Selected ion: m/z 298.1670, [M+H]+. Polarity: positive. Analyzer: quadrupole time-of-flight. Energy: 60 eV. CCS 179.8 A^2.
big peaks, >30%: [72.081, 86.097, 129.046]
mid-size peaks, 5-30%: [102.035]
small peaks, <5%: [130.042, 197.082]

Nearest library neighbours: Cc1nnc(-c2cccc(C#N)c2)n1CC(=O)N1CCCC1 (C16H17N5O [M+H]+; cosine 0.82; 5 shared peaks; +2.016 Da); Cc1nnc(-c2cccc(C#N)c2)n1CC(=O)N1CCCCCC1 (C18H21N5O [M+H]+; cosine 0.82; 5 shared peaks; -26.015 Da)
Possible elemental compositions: C16H19N5O (+2.6 ppm), C13H25F2NO2S (+7.8 ppm), C13H23N5OS (-8.8 ppm); 20 CHNOPSFCl formulas within 10 ppm
Proposed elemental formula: C16H19N5O
Present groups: amide, nitrile, benzene ring
Can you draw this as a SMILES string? CCN(CC)C(=O)Cn1c(C)nnc1-c1cccc(C#N)c1
